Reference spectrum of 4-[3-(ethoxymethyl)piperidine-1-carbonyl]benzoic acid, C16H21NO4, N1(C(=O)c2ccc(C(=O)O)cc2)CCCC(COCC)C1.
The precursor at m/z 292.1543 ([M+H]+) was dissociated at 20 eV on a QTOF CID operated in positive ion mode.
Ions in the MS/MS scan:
S (above 30% of base peak): 149.0239,246.1131,292.1545
M (5-30%): 192.0661
